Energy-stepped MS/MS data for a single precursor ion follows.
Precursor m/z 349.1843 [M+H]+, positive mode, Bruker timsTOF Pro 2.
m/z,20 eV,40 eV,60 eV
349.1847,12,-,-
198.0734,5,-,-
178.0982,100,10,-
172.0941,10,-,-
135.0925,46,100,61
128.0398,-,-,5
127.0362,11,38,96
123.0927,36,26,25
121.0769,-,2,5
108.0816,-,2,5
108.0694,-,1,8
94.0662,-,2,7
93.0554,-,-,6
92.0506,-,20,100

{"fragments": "178.0982 C9H12N3O+, 172.0941 C9H12F2N+, 127.0362 C7H5F2+", "formula": "C18H22F2N4O", "smiles": "CCN(Cc1c(F)cccc1F)C(=O)NCc1cccnc1N(C)C"}
